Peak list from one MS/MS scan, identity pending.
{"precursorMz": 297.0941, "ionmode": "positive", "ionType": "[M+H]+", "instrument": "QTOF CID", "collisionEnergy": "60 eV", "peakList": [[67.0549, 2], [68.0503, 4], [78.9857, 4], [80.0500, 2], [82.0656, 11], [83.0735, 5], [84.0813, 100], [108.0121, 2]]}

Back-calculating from [M+H]+, 297.0941 - 1.0073 yields a neutral mass of 296.0868 Da.
46 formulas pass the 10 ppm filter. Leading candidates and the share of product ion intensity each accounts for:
C8H14F2N6O2S +0.4 ppm, 100%
C10H20N2O4S2 +1.3 ppm, 100%
C9H18FN4O2PS -1.3 ppm, 100%
C11H19ClFN2O2P +3.9 ppm, 98%
C9H15F2N4O3P +6.2 ppm, 100%
Candidate C10H20N2O4S2 preferred (+1.3 ppm, RDBE 2); candidates such as C8H14F2N6O2S achieve the same coverage only with more heteroatom kinds.
Fragment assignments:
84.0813 C5H10N+, loss of C5H11NO4S2; tetrahydropyridinium (piperidine type)
83.0735 C5H9N+, loss of C5H12NO4S2
82.0656 C5H8N+, loss of C5H13NO4S2
78.9857 CH3O2S+, loss of C9H18N2O2S
68.0503 C4H6N+, loss of C6H15NO4S2
Structure: CC1(S(=O)(=O)NC2CCCN(S(C)(=O)=O)C2)CC1 (C10H20N2O4S2).
